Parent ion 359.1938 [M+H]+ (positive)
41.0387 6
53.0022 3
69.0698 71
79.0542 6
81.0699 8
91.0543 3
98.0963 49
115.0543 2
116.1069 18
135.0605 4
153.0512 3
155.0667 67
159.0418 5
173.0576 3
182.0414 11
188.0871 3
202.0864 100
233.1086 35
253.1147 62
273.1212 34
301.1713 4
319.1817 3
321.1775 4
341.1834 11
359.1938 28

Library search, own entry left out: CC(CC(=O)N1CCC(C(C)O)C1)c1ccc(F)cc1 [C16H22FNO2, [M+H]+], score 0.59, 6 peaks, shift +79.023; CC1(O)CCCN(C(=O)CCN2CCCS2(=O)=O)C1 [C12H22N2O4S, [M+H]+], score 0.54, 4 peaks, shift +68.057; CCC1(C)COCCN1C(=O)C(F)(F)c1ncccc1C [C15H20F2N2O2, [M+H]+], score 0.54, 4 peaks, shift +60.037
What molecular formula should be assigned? C18H25F3N2O2
Annotated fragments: 341.1834 C18H24F3N2O+, 273.1212 C13H16F3N2O+, 253.1147 C13H15F2N2O+, 233.1086 C13H14FN2O+, 155.0667 C9H9F2+, 116.1069 C6H14NO+, 98.0963 C6H12N+, 69.0698 C5H9+
Which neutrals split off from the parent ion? H2O (water) to 341.1834
Rings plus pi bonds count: 6
Deduced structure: CC(CCNC(=O)N1CC(C(C)(C)O)C1)c1cccc(C(F)(F)F)c1
MS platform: Orbitrap ID-X
Collision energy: NCE 20/30/60 merged
